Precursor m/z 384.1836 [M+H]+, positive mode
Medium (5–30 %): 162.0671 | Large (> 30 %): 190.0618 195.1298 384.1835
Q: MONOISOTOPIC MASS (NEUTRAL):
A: 383.1758
Q: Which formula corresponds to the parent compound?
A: C20H22FN5O2
Q: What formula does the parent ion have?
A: C20H23FN5O2+
Q: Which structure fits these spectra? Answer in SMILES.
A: Cc1[nH]c2ccnn2c(=O)c1CC(=O)N1CCN(c2ccccc2F)CC1C
Q: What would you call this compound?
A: 6-{2-[4-(2-fluorophenyl)-2-methylpiperazin-1-yl]-2-oxoethyl}-5-methyl-4H,7H-pyrazolo[1,5-a]pyrimidin-7-one
Q: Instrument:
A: Bruker timsTOF Pro 2
Q: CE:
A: 20 eV
Q: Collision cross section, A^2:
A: 183.7
